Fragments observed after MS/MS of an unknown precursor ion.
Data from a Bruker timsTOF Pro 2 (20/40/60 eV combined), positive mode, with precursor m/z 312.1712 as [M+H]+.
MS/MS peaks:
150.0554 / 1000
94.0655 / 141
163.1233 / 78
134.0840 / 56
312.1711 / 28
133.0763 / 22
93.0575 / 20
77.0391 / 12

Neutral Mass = 311.1634
Fragments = 163.1233 C10H15N2+, 150.0554 C8H8NO2+, 94.0655 C6H8N+
Formula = C18H21N3O2
Groups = amide; aniline nitrogen; benzene ring; pyridine
Smiles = c1cccc2c1N(C(=O)c1c(C)cc(C)[nH]c1=O)CCN2CC
